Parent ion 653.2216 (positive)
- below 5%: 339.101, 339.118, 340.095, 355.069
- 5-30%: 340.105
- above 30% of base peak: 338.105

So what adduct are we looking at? [2M+Na]+
Elemental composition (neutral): C15H17N5OS
The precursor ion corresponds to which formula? C30H34N10NaO2S2+
Instrument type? Bruker timsTOF Pro 2
Collision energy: 20 eV
Collision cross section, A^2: 235.2
